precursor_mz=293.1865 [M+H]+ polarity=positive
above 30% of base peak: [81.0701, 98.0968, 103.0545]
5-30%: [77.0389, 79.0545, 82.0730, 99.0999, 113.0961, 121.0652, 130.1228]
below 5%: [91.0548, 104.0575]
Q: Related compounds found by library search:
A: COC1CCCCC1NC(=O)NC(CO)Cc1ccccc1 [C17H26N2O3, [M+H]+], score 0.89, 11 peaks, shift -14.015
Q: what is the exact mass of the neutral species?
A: 292.1787
Q: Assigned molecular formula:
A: C16H24N2O3
Q: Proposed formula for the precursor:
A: C16H25N2O3+
Q: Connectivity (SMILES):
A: COC1CCCCC1NC(=O)NC(CO)c1ccccc1
Q: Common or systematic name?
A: 1-(2-hydroxy-1-phenylethyl)-3-(2-methoxycyclohexyl)urea
Q: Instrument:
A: Bruker timsTOF Pro 2
Q: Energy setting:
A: 40 eV
Q: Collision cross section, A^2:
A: 169.4
